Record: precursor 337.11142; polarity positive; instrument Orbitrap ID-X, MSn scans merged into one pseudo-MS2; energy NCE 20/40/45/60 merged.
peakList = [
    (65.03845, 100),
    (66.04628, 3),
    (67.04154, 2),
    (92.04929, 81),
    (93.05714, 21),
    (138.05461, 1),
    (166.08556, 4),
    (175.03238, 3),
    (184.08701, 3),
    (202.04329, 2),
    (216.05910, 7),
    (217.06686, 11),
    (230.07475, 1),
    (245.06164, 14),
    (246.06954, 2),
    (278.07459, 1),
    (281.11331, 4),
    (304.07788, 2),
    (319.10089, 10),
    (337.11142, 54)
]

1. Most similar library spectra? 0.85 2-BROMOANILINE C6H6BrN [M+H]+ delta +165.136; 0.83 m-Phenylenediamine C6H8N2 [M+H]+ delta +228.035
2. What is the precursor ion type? [M+H]+
3. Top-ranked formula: C18H16N4OS
4. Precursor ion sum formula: C18H17N4OS+
5. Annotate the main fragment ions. 319.10089 C18H15N4S+; 245.06164 C12H11N3OS+; 216.05910 C11H10N3S+; 93.05714 C6H7N+; 92.04929 C6H6N+
6. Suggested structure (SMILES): Cc1cc(C)c2c(n1)sc1c(=O)n(Cc3cccnc3)c(C)nc12
